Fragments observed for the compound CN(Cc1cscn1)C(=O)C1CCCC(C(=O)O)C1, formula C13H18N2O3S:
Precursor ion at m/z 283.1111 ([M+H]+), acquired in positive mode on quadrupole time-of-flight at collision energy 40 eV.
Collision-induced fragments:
big peaks: 81.0710	98.0069	129.0490
mid-size peaks: 79.0558	109.0659	127.0763
small peaks: 70.9962	77.0400	155.0708
CCS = 160.6
